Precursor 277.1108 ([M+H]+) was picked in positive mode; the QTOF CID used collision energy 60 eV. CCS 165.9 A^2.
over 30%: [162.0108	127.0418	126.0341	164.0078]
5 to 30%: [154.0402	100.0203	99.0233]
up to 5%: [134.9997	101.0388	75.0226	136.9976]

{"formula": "C15H17ClN2O", "groups": "amide; benzene ring; pyridine; aryl chloride", "smiles": "CC(C)C(C)NC(=O)c1cc(Cl)c2ccccc2n1"}
